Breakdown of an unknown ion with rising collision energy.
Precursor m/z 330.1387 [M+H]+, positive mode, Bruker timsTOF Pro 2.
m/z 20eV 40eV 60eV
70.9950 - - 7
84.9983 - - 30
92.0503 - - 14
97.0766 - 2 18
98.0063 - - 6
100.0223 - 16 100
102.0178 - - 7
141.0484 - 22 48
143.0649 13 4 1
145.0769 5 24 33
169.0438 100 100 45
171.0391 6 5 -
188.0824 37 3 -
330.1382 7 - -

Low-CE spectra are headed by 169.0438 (C7H9N2OS+); high-CE spectra are headed by 100.0223 (C4H6NS+).
Q: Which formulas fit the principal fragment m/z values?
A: 188.0824 C10H10N3O+, 169.0438 C7H9N2OS+, 145.0769 C9H9N2+, 143.0649 C6H11N2S+, 141.0484 C6H9N2S+, 100.0223 C4H6NS+
Q: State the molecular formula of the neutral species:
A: C16H19N5OS
Q: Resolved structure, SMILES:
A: Cc1nc(N(C)C)sc1C(=O)NC(C)c1nc2ccccc2[nH]1
